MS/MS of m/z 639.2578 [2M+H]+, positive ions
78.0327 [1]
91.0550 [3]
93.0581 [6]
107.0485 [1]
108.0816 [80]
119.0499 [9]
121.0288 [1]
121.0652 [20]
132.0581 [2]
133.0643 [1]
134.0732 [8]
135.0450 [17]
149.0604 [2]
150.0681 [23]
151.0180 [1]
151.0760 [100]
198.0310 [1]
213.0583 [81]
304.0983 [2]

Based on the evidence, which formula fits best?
C17H21NO3S
Are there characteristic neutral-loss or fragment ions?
91.0550 = benzyl/tropylium
Annotated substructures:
sulfone; methoxy; aniline nitrogen; benzene ring
Assigned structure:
COc1cc(C(C)Nc2cccc(C)c2)ccc1S(C)(=O)=O
Instrument:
Bruker timsTOF Pro 2
Which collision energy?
60 eV
Collision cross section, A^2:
240.1
